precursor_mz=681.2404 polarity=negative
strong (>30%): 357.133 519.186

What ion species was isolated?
[M-H]-
Empirical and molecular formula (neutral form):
C32H42O16
Which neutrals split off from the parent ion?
C6H10O5 (an anhydrohexose) to 519.186
Suggested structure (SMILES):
COc1cc(C2OCC3C(c4ccc(OC5OC(CO)C(O)C(O)C5O)c(OC)c4)OCC23)ccc1OC1OC(CO)C(O)C(O)C1O
Proper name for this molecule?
Pinoresinol diglucoside
Organisms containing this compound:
Eucommia ulmoides, Sedum sarmentosum and 1 more
Instrument:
Orbitrap ID-X
Energy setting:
NCE 15%
